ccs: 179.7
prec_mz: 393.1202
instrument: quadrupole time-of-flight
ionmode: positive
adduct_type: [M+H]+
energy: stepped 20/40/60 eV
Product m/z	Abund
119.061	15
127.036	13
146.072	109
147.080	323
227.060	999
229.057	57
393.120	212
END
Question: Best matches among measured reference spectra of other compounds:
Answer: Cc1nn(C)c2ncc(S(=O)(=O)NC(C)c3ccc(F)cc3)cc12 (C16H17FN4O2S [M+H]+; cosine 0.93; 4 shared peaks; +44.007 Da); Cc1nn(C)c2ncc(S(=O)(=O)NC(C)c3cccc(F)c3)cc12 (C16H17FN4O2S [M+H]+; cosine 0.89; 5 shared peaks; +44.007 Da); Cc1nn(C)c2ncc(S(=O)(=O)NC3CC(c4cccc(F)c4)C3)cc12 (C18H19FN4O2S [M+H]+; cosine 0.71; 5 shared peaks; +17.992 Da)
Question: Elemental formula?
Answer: C18H18F2N4O2S
Question: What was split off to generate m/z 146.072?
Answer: C10H11F2NO2S
Question: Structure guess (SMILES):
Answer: Cc1nn(C)c2ncc(S(=O)(=O)NC3(c4ccc(F)cc4F)CCC3)cc12
